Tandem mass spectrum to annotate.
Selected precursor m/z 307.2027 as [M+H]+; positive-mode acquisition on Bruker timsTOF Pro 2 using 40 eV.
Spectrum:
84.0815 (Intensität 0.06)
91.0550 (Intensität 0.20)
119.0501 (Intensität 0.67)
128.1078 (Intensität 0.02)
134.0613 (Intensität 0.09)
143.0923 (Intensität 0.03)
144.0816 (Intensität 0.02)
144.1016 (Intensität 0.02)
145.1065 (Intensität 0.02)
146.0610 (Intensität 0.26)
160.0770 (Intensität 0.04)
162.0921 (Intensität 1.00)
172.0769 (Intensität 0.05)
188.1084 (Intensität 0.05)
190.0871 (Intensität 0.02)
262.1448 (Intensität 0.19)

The [M+H]+ assignment implies a neutral mass of 307.2027 - 1.0073 = 306.1954 Da.
15 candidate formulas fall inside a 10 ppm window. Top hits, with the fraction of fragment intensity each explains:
C17H26N2O3 +3.5 ppm, 95%
C15H23FN6 -4.6 ppm, 46%
C10H23FN8O2 +8.6 ppm, 16%
C22H26O -9.6 ppm, 32%
C17H26N2O3 explains m/z 119.0501 as C8H7O+, a fragment for which C15H23FN6 has no subformula.
Top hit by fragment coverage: C17H26N2O3 [+3.5 ppm, RDBE 6]
How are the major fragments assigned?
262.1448 C15H20NO3+, loss of dimethylamine or ethylamine (C2H7N)
162.0921 C10H12NO+, loss of C7H15NO2
146.0610 C9H8NO+, loss of C8H19NO2
134.0613 C8H8NO+, loss of C9H19NO2
119.0501 C8H7O+, loss of C9H20N2O2
91.0550 C7H7+, loss of C10H20N2O3; benzyl/tropylium
84.0815 C5H10N+, loss of C12H17NO3
Identified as CN(C)C(=O)c1ccccc1CN1CC(CO)OC(C)(C)C1 (molecular formula C17H26N2O3).
